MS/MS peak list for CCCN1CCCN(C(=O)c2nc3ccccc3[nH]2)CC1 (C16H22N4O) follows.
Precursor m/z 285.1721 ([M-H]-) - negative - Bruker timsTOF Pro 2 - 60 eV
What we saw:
**high, > 30 %** 117.0451
**mid, 5–30 %** 92.0513, 116.0369, 130.0515, 131.0607, 171.0564, 186.0656
